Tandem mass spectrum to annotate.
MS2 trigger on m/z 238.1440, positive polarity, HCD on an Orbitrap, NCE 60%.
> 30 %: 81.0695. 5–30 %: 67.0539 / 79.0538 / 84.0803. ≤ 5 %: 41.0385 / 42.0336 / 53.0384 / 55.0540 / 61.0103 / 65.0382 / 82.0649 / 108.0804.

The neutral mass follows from [M+H-H2O]+ as 238.1440 + 17.0033 = 255.1473 Da.
6 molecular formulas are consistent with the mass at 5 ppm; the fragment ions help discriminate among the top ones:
C13H21NO4 +0.9 ppm, 99%
C11H23F2NOS +1.7 ppm, 89%
C10H22FNO5 -3.6 ppm, 12%
C7H22N5O3P +4.9 ppm, 88%
Note: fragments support C13H21NO4 best. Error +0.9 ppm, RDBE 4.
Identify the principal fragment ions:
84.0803 C5H10N+, loss of C8H10O3
81.0695 C6H9+, loss of C7H11NO3
79.0538 C6H7+, loss of C7H13NO3
67.0539 C5H7+, loss of C8H13NO3
Matched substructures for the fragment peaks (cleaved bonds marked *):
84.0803 *CC1(CN*)CC1
81.0695 *C1CCCC(*)C1
79.0538 *C1CCCC(*)C1
67.0539 *CC1(C*)CC1
Solution: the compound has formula C13H21NO4 and SMILES O=C(O)C1CCCC(C(=O)NCC2(CO)CC2)C1.
